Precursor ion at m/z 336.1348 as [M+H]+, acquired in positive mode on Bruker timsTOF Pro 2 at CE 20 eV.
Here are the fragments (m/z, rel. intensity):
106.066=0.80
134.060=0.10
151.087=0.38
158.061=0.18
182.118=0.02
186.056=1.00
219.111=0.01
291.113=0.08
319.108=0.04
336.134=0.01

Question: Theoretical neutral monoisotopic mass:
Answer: 335.1270
Question: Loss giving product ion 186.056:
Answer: C8H10N2O
Question: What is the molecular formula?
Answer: C19H17N3O3
Question: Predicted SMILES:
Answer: NC(=O)C(NC(=O)Cc1cc2ccccc2[nH]c1=O)c1ccccc1
Question: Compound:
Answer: 2-[2-(2-oxo-1,2-dihydroquinolin-3-yl)acetamido]-2-phenylacetamide
